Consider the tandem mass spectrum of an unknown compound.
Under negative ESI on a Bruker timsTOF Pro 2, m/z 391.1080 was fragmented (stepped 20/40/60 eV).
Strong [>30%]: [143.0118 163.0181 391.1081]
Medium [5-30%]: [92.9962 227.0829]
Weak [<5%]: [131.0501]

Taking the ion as [M-H]-, the neutral mass is 391.1080 + 1.0073 = 392.1153 Da.
Taking C20H16F4N2O2 from the 163 candidates at 10 ppm (+1.2 ppm error, RDBE 12).
Which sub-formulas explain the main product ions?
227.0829 C13H11N2O2-, loss of C7H4F4
163.0181 C7H3F4-, loss of C13H12N2O2
143.0118 C7H2F3-, loss of C13H13FN2O2
The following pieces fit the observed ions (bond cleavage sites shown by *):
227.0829 *C(=O)NCCc1coc(-c2ccc(C)cc2)n1
163.0181 *c1ccc(C(F)(F)F)c(F)c1
Spectrum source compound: Cc1ccc(-c2nc(CCNC(=O)c3ccc(C(F)(F)F)c(F)c3)co2)cc1, C20H16F4N2O2.
